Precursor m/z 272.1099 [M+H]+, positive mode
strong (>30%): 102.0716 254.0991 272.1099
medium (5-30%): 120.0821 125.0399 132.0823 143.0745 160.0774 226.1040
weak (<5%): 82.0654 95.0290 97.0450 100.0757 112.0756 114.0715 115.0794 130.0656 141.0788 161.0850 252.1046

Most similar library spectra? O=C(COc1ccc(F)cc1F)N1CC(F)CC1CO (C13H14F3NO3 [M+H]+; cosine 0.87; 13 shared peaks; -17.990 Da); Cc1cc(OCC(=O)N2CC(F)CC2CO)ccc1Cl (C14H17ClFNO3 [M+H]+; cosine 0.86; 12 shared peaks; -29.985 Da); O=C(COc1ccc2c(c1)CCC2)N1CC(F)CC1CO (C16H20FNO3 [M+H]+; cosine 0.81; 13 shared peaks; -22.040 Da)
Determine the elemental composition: C13H15F2NO3
Major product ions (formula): 254.0991 C13H14F2NO2+, 226.1040 C12H14F2NO+, 160.0774 C7H11FNO2+, 143.0745 C7H10FNO+, 132.0823 C6H11FNO+, 125.0399 C7H6FO+, 120.0821 C5H11FNO+, 102.0716 C5H9FN+
NEUTRAL_LOSSES: H2O (water) to 254.0991
RDBE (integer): 6
Substructures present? amide; alcohol; benzene ring; pyrrolidine; aryl fluoride
Resolved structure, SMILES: C(Oc1cccc(F)c1)C(=O)N1CC(F)CC1CO
Name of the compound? 1-[(2S,4S)-4-fluoro-2-(hydroxymethyl)pyrrolidin-1-yl]-2-(3-fluorophenoxy)ethan-1-one
Instrument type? Bruker timsTOF Pro 2
CE: 20 eV
CCS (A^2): 159.2
